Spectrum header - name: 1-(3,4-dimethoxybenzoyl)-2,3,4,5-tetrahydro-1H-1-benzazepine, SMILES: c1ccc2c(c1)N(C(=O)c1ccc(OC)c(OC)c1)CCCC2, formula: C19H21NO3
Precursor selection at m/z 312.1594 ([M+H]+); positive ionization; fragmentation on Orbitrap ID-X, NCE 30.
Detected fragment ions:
118.0650 / 100 C8H8N+, 132.0443 / 1000 C8H6NO+, 132.0807 / 33 C9H10N+, 146.0599 / 330 C9H8NO+,
146.0963 / 199 C10H12N+, 165.0546 / 555 C9H9O3+, 174.0913 / 785 C11H12NO+, 312.1596 / 552 C19H22NO3+
